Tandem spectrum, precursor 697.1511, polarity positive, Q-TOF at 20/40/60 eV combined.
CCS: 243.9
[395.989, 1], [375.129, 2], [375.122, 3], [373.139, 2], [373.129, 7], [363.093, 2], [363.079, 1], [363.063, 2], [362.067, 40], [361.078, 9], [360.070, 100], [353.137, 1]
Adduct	[2M+Na]+
Formula	C13H15ClF3N3O2
